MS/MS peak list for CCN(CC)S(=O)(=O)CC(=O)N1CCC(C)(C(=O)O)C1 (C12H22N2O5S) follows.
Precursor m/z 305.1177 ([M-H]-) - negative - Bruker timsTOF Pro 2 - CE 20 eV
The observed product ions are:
#peak_mz  RelativeIntensity
112.076  6.0
128.072  40.4
152.072  35.7
162.023  51.0
168.067  5.1
176.039  100.0
232.029  46.5
305.119  29.3
Collision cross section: 166.7
